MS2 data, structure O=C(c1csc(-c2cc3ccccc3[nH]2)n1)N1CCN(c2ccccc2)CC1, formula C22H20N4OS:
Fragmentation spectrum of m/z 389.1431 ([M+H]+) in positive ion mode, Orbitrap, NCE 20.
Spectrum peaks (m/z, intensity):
389.1420 = 999 = C22H21N4OS+
270.0694 = 589 = C14H12N3OS+
245.0378 = 127
346.0999 = 117 = C20H16N3OS+
296.0851 = 38 = C16H14N3OS+
371.1315 = 29 = C22H19N4S+
